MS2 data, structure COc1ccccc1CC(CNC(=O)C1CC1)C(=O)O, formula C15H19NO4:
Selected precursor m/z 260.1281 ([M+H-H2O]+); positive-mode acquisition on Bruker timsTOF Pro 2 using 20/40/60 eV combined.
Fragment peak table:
- big peaks (over 30%): 91.055 [C7H7+]; 147.081 [C10H11O+]; 175.076 [C11H11O2+]
- mid-size peaks (5 to 30%): 104.062 [C8H8+]; 107.050 [C7H7O+]; 115.055 [C9H7+]; 117.070 [C9H9+]; 119.086 [C9H11+]; 121.065 [C8H9O+]; 131.050 [C9H7O+]; 132.057 [C9H8O+]; 192.100
Collision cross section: 159.3
